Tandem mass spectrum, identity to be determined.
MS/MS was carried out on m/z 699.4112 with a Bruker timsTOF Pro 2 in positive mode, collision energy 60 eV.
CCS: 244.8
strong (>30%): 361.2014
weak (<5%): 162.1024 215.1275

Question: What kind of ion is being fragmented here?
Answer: [2M+Na]+
Question: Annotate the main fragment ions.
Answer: 215.1275 C10H16N4Na+
Question: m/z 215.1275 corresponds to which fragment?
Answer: C10H16N4Na+
Question: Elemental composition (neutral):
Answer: C20H26N4O
Question: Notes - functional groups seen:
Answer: amide; benzene ring; pyrrolidine
Question: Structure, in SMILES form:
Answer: Cc1cccc(C)c1CC(=O)N(C)CC1CCCN1c1cccnn1
